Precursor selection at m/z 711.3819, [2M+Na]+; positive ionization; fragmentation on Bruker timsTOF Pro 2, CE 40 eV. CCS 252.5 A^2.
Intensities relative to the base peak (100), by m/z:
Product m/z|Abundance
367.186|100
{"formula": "C17H24N6O2", "precursor_ion": "C34H48N12NaO4+"}
